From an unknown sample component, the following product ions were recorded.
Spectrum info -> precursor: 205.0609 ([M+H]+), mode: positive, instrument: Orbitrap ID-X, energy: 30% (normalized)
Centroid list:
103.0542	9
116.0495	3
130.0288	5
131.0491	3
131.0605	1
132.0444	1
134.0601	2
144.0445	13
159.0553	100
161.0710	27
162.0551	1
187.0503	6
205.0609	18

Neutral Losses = H2O (water) to 187.0503, CO2 (carbon dioxide) to 161.0710, CH2O2 (formic acid (or H2O + CO)) to 159.0553
Formula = C10H8N2O3
Smiles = O=C(O)Cc1n[nH]c(=O)c2ccccc12
